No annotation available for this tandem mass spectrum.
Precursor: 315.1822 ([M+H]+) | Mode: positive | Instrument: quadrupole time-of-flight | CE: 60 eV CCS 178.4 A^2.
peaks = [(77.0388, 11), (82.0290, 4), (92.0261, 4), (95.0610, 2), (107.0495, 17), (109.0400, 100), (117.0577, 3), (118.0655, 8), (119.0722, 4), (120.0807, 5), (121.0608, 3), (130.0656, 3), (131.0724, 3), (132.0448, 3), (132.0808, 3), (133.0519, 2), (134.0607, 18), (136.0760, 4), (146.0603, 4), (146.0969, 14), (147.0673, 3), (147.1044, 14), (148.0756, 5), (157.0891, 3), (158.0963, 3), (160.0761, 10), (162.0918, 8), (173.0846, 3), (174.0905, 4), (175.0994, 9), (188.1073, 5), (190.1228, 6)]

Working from [M+H]+: M = 315.1822 - 1.0073 = 314.1749 Da.
Mass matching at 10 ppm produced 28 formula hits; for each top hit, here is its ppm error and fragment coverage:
C17H22N4O2 +2.1 ppm, 99%
C12H23ClN8 +4.8 ppm, 91%
C10H19FN10O +7.0 ppm, 99%
Candidate C17H22N4O2 preferred (+2.1 ppm, RDBE 9); candidates such as C10H19FN10O achieve the same coverage only with more heteroatom kinds.
Observed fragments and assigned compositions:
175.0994 C9H11N4+, loss of C8H12O2
162.0918 C10H12NO+, loss of C7H11N3O
160.0761 C10H10NO+, loss of C7H13N3O
147.1044 C10H13N+, loss of C7H10N3O2
146.0969 C10H12N+, loss of C7H11N3O2
134.0607 C8H8NO+, loss of C9H15N3O
109.0400 C5H5N2O+, loss of C12H18N2O
107.0495 C7H7O+, loss of C10H16N4O
77.0388 C6H5+, loss of C11H18N4O2; phenyl
Which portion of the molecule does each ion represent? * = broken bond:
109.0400 *C(=O)c1cnn(C)c1
107.0495 *c1cccc(OC)c1
77.0388 *c1cccc(*)c1
Annotation: COc1cccc(N2CCCC(NC(=O)c3cnn(C)c3)C2)c1, C17H22N4O2
